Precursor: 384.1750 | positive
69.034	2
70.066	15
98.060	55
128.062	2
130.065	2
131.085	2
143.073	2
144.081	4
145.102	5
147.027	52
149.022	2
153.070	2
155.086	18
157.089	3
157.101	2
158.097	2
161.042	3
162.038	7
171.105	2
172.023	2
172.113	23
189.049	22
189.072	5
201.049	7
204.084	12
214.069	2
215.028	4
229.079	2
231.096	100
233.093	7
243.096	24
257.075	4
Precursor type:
[M+H]+
How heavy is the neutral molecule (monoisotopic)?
383.1667
Candidate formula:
C21H25N3O2S
Precursor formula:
C21H26N3O2S+
Label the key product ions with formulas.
243.096 C14H15N2S+, 231.096 C13H15N2S+, 98.060 C5H8NO+
Marker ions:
70.066 = pyrrolinium (proline/pyrrolidine immonium)
Structure, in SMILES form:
C1CCCc2ccc(-c3csc(NC(=O)C4CCN(C(=O)CC)C4)n3)cc21
Instrument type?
Bruker timsTOF Pro 2
Which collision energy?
60 eV
Collision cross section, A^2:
197.1
